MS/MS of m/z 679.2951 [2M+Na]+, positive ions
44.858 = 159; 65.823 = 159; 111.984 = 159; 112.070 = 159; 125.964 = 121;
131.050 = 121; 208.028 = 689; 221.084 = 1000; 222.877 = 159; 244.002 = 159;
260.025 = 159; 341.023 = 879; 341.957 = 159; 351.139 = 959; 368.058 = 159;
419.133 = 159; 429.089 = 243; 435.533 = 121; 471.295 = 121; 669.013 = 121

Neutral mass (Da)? 328.1535
Which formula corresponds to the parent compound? C17H20N4O3
Main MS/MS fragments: 131.050 C9H7O+
Known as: 1-[(1R)-1-(1-benzofuran-2-yl)ethyl]-3-[(3-methoxy-1-methyl-1H-pyrazol-4-yl)methyl]urea
Can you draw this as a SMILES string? COc1nn(C)cc1CNC(=O)NC(C)c1cc2ccccc2o1
MS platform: Bruker timsTOF Pro 2
Which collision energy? 40 eV
CCS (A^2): 239.0
